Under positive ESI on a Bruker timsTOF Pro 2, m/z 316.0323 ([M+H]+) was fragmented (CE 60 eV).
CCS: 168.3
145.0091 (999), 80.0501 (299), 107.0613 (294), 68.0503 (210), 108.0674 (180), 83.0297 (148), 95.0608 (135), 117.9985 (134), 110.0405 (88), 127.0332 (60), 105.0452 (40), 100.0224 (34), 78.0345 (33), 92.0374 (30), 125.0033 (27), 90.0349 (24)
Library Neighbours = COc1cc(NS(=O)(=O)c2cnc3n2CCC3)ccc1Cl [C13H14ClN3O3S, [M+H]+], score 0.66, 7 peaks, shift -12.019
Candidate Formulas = C12H11ClFN3O2S (+1.8 ppm), C10H10N3O7P (-1.9 ppm), C11H13Cl2F2NO3 (+3.1 ppm); 74 CHNOPSFCl formulas within 10 ppm
Formula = C12H11ClFN3O2S
Fragments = 110.0405 C6H5FN+; 108.0674 C6H8N2+; 105.0452 C6H5N2+; 95.0608 C5H7N2+
Smiles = O=S(=O)(Nc1ccc(F)c(Cl)c1)c1cnc2n1CCC2
